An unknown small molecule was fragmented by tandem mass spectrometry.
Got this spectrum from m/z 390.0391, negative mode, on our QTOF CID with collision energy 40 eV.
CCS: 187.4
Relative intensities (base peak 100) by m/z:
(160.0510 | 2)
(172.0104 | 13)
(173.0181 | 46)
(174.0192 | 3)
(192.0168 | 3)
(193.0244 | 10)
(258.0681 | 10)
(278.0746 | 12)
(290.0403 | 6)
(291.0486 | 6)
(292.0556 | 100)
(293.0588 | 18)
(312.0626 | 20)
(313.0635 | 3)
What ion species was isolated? [M-H]-. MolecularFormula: C17H14FN3O3S2. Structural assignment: CS(=O)(=O)Nc1ccccc1C(=O)Nc1nc(-c2ccccc2F)cs1.
